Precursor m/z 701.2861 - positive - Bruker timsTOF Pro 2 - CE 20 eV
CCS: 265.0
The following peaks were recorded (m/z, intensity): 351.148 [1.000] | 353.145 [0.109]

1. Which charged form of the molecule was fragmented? [2M+H]+
2. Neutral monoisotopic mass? 350.1397
3. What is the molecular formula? C18H23ClN2O3
4. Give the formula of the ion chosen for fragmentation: C36H47Cl2N4O6+
5. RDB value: 8
